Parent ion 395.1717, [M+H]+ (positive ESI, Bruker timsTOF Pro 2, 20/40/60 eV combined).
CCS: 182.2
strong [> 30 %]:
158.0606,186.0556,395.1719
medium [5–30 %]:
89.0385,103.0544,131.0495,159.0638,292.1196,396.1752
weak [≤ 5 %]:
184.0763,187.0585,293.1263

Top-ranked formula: C21H22N4O4
Q: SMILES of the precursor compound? COCc1nnc(C23CCC2CCN3C(=O)c2cc3ccccc3c(=O)n2C)o1
